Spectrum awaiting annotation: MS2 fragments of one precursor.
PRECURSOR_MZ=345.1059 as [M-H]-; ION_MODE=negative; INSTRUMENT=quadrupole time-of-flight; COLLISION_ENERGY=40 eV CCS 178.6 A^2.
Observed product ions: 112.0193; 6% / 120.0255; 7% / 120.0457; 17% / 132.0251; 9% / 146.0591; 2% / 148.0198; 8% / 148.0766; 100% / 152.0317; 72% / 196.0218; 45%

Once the [M-H]- adduct is accounted for, M = 345.1059 + 1.0073 = 346.1132 Da.
Accurate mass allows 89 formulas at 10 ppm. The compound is C18H16F2N2O3 (+0.8 ppm, 11 rings plus double bonds).
Breaking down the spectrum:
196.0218 C9H4F2NO2-, loss of C9H11NO
152.0317 C8H4F2N-, loss of C10H11NO3
148.0766 C9H10NO-, loss of C9H5F2NO2
132.0251 C8H3FN-, loss of C10H12FNO3
120.0457 C7H6NO-, loss of C11H9F2NO2
Each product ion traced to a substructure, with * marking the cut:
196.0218 *C(=O)CNC(=O)c1ccc(F)cc1F
148.0766 *N1CCCc2cccc(O)c21
Verdict: 2,4-difluoro-N-[2-(8-hydroxy-1,2,3,4-tetrahydroquinolin-1-yl)-2-oxoethyl]benzamide, formula C18H16F2N2O3, SMILES C1CCN(C(=O)CNC(=O)c2ccc(F)cc2F)c2c(O)cccc21.
